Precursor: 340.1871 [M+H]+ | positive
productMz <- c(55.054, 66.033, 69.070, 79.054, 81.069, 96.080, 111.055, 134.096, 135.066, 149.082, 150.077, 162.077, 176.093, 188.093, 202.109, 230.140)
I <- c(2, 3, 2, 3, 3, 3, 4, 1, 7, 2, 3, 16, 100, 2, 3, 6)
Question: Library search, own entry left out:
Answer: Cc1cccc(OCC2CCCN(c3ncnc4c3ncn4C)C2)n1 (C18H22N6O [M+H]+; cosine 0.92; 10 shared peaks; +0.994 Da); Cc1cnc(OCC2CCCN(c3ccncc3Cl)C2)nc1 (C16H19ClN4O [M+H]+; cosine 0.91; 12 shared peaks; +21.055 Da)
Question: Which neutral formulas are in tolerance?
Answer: C22H23F2N (-0.1 ppm), C15H31FNO2PS (+0.3 ppm), C17H21N7O (-2.8 ppm), C19H30ClNS (+3.2 ppm), C14H30FN3OS2 (-4.7 ppm); 17 CHNOPSFCl formulas within 5 ppm
Question: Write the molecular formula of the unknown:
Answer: C17H21N7O
Question: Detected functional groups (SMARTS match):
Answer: piperidine; pyrimidine
Question: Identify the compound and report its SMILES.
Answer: Cc1cnc(OCC2CCCN(c3ccc4nnc(C)n4n3)C2)nc1
Question: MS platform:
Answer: Orbitrap ID-X
Question: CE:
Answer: NCE 60
